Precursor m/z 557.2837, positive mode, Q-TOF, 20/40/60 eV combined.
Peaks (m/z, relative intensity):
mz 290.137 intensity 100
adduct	[2M+Na]+
formula	C14H21NO4
